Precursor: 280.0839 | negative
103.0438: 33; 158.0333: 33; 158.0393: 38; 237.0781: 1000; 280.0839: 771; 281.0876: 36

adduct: [M-H]-
formula: C14H11N5O2
rdbe: 12
smiles: NC(=O)c1n[nH]c2ccc(NC(=O)c3cccnc3)cc12
instrument: Bruker timsTOF Pro 2
collision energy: 20 eV
ccs: 172.1
